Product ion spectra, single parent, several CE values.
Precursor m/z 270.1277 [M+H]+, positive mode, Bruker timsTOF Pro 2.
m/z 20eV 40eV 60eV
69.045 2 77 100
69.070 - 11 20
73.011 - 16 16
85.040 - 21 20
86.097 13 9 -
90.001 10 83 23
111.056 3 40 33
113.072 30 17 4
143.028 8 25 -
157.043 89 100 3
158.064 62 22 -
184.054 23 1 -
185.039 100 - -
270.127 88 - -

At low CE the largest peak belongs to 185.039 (C7H9N2O2S+); by high CE, 69.045 (C3H5N2+) is largest.
Formula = C12H19N3O2S
Smiles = Cc1noc(C(C)SCC(=O)NC2CCCC2)n1
Name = N-cyclopentyl-2-{[1-(3-methyl-1,2,4-oxadiazol-5-yl)ethyl]sulfanyl}acetamide
